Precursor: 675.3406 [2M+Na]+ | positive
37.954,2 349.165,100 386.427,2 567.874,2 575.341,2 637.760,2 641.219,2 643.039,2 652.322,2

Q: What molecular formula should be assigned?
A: C18H22N4O2
Q: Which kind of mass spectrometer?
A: Bruker timsTOF Pro 2
Q: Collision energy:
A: 40 eV
Q: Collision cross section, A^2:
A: 271.5
